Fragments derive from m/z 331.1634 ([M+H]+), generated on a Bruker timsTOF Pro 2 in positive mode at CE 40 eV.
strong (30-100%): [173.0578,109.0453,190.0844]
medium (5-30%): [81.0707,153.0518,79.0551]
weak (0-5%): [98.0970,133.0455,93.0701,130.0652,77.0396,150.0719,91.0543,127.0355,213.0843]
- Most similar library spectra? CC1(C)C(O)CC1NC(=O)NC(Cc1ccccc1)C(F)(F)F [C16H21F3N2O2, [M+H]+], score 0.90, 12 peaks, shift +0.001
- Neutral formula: C16H21F3N2O2
- Composition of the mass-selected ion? C16H22F3N2O2+
- Which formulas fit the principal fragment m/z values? 190.0844 C9H11F3N+; 173.0578 C9H8F3+; 98.0970 C6H12N+; 81.0707 C6H9+
- SMILES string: O=C(NC1CCC(O)CC1)NC(Cc1ccccc1)C(F)(F)F
- What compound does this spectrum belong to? 3-(4-hydroxycyclohexyl)-1-(1,1,1-trifluoro-3-phenylpropan-2-yl)urea
